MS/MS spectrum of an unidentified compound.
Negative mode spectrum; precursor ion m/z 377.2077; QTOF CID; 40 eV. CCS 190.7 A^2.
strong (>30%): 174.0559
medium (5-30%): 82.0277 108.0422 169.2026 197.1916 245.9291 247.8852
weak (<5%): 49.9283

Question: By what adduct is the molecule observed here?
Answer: [M+HCOO]-
Question: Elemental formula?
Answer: C19H28N2O3
Question: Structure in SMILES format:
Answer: CC1(C)CC(O)CCN(C(=O)NCc2cccc3c2CCOC3)C1
Question: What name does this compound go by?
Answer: N-[(3,4-dihydro-1H-2-benzopyran-5-yl)methyl]-5-hydroxy-3,3-dimethylazepane-1-carboxamide
